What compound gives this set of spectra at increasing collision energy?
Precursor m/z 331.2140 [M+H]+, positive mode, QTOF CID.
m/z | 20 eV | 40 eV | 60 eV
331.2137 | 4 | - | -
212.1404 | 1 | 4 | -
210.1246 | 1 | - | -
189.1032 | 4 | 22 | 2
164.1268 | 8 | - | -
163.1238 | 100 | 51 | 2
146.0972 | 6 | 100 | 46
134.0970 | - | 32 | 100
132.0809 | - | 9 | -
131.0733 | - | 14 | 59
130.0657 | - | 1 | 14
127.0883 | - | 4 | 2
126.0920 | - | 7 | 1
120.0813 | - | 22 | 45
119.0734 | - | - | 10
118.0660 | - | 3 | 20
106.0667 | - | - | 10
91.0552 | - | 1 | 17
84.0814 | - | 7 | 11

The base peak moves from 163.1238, C10H15N2+, at the lowest energy to 134.0970, C9H12N+, at the highest.
- Interpreted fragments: 189.1032 C11H13N2O+, 163.1238 C10H15N2+, 146.0972 C10H12N+, 134.0970 C9H12N+, 131.0733 C9H9N+, 130.0657 C9H8N+, 120.0813 C8H10N+, 119.0734 C8H9N+
- What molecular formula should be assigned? C18H26N4O2
- SMILES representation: CC(=O)N1CCC(NC(=O)N2CCN(C)c3ccccc3C2)CC1
- Common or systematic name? N-(1-acetylpiperidin-4-yl)-1-methyl-2,3,4,5-tetrahydro-1H-1,4-benzodiazepine-4-carboxamide
